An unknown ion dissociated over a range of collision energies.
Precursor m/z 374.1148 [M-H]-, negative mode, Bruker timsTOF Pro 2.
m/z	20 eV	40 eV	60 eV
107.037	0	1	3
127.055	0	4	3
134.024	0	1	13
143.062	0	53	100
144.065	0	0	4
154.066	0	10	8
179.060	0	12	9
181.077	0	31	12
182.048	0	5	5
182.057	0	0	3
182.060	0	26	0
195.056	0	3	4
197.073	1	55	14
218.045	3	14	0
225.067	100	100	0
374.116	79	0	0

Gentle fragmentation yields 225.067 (C13H9N2O2-) as the main ion, while stronger fragmentation makes 143.062 (C9H7N2-) the main ion.
Peak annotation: 225.067 C13H9N2O2-, 218.045 C11H8NO4-, 197.073 C12H9N2O-, 182.060 C12H8NO-, 181.077 C12H9N2-, 179.060 C12H7N2-, 143.062 C9H7N2-, 134.024 C7H4NO2-
State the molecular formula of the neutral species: C21H17N3O4
Elucidated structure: O=C(Nc1cccc2cnccc12)C1CC(=O)N(c2ccc3c(c2)OCO3)C1
